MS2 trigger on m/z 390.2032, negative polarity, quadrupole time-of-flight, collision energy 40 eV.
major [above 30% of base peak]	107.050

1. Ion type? [M+HCOO]-
2. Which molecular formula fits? C19H27N3O3
3. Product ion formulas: 107.050 C7H7O-
4. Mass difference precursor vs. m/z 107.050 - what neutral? C13H21N3O4
5. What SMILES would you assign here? Cc1ccc(OCC(C)NC(=O)NC(C)Cc2c(C)noc2C)cc1
